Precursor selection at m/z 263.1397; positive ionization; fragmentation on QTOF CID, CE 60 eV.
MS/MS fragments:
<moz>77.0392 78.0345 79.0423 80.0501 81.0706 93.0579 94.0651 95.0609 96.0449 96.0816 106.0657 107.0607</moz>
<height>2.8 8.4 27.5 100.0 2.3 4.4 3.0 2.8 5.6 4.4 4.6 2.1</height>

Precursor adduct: [M+H]+
Molecular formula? C14H18N2O3
Structure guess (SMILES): N1(C(=O)c2ccncc2)CCCC(CC(=O)O)CC1
